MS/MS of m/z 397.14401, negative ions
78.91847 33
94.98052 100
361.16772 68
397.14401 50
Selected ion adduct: [M+Cl]-
Q: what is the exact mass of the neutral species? 362.1743
Elemental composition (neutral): C21H22N4O2
Ion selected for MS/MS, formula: C21H22ClN4O2-
Formula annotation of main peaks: 361.16772 C21H21N4O2-
Enter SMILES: Cc1cc(C)cc(C(=O)NCC(=O)NCc2ccccc2-n2ccnc2)c1
Which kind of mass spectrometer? Orbitrap ID-X
Collision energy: stepped or merged NCE 15/20/60
